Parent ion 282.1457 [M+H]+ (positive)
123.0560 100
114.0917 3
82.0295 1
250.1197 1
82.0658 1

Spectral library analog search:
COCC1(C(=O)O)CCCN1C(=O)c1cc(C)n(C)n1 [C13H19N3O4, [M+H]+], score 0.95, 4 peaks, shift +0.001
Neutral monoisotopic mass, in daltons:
281.1376
Formulas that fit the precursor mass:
C10H20FN3O5 (-1.0 ppm), C13H19N3O4 (+3.1 ppm), C11H16FN7O (-5.7 ppm), C13H22ClF2NO (+9.3 ppm), C12H22F2NO2P (+10.0 ppm); 18 CHNOPSFCl formulas within 10 ppm
Formula:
C13H19N3O4
Which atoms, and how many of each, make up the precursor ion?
C13H20N3O4+
Identify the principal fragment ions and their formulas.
123.0560 C6H7N2O+; 114.0917 C6H12NO+
Annotation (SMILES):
COCC1(C(=O)O)CCCN1C(=O)c1cn(C)nc1C
Instrument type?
Bruker timsTOF Pro 2
CE:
40 eV
Collision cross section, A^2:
162.5
